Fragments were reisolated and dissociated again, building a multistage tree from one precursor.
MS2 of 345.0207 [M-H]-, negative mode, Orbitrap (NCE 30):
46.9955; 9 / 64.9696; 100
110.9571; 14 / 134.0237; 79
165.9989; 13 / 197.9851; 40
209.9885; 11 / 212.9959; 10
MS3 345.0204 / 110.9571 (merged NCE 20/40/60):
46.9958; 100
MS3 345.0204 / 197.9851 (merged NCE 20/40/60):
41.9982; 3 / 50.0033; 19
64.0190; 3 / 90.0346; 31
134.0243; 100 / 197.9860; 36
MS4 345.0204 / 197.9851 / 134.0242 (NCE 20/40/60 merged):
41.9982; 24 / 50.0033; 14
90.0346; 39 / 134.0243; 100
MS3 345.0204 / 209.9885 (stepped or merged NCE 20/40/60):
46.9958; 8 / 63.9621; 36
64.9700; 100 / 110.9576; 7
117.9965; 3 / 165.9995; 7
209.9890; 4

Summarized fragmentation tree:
C12H13N2O6S2-, minus C5H9NO2S gives C7H4NO4S-, minus O2S gives C7H4NO2-
C12H13N2O6S2-, minus C7H5NO2 gives C5H8NO4S2-
Suggest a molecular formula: C12H14N2O6S2. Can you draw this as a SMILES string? O=c1[nH]c2ccc(S(=O)(=O)NC(CCSC)C(=O)O)cc2o1.
